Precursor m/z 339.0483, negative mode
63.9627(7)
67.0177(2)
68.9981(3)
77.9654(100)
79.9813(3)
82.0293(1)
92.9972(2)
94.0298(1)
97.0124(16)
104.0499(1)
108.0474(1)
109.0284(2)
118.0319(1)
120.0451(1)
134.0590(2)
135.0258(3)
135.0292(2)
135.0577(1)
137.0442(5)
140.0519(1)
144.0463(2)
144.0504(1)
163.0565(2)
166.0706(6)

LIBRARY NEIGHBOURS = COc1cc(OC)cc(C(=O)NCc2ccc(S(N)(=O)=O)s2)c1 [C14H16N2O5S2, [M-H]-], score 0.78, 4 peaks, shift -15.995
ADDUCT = [M-H]-
FORMULA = C14H16N2O4S2
SMILES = O=S(N)(=O)c1cc(C(=O)N2CCCC2c2ccc(C)s2)co1
INSTRUMENT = Bruker timsTOF Pro 2
COLLISION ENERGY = 60 eV
CCS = 182.6
